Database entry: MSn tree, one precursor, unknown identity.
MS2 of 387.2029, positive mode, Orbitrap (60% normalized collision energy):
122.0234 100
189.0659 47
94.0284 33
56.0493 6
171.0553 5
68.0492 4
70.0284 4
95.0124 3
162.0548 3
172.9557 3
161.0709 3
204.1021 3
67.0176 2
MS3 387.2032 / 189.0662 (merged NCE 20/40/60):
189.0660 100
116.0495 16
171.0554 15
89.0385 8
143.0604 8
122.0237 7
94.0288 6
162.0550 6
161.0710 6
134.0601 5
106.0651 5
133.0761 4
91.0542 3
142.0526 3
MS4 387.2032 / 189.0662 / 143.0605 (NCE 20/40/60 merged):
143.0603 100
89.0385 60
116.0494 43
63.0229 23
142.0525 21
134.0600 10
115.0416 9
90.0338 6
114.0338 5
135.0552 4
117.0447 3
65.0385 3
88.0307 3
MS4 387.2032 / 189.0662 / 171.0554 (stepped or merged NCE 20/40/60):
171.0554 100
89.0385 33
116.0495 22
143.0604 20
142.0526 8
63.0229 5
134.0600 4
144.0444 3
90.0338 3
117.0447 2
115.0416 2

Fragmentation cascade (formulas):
C20H27N4O4+, minus C10H18N2O2 gives C10H9N2O2+, minus CH2O2 gives C9H7N2+
C20H27N4O4+, minus C10H18N2O2 gives C10H9N2O2+, minus H2O gives C10H7N2O+
ADDUCT: [M+H]+
FORMULA: C20H26N4O4
SMILES: CCc1nnc(C2CC(O)CN2C(=O)c2ccnc(OC3CCCCC3)c2)o1
